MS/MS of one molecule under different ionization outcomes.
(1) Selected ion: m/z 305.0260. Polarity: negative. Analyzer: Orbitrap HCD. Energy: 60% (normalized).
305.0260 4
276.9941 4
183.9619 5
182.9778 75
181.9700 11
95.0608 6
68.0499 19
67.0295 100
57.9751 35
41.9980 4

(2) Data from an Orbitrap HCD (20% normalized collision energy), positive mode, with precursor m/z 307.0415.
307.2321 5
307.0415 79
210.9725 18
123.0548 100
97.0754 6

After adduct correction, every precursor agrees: 306.0333 from 305.0260 as [M-H]-; 306.0342 from 307.0415 as [M+H]+.
Formula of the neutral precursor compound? C13H11ClN4OS. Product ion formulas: from the [M+H]+ precursor, 210.9725 C8H4ClN2OS+; 123.0548 C6H7N2O+; 97.0754 C5H9N2+. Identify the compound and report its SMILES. CCn1nccc1C(=O)Nc1nc2c(Cl)cccc2s1.
